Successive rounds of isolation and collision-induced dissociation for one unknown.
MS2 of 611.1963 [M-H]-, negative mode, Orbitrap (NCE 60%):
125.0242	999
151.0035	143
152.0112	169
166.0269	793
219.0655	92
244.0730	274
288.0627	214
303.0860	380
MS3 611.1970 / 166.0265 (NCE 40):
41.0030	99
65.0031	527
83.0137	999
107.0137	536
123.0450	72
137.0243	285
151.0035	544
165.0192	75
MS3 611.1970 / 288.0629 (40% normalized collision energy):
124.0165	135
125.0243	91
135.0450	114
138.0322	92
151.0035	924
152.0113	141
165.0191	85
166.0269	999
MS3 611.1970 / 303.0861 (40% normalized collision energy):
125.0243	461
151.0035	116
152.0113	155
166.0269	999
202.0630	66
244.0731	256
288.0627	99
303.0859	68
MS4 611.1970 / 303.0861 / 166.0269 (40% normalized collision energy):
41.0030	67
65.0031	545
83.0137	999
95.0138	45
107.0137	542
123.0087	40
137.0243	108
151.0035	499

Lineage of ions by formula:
C28H35O15-, minus C20H29O11 gives C8H6O4-
C28H35O15-, minus C13H23O9 gives C15H12O6-
C28H35O15-, minus C12H20O9 gives C16H15O6-, minus C8H9O2 gives C8H6O4-
FORMULA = C28H36O15
SMILES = COc1ccc(CCC(=O)c2c(O)cc(OC3OC(CO)C(O)C(O)C3OC3OC(C)C(O)C(O)C3O)cc2O)cc1O
NAME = neohesperidin dihydrochalcone
REPORTED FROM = Vicia faba, Citrus reticulata, Citrus deliciosa
